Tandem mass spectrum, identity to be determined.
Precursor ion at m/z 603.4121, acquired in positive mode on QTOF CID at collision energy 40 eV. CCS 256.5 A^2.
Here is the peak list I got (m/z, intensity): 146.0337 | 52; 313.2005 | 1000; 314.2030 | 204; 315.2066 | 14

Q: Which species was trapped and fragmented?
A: [2M+Na]+
Q: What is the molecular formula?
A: C16H26N4O
Q: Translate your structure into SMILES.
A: Cn1ccc(NC(=O)N2CCCC3(CCCCCC3)C2)n1
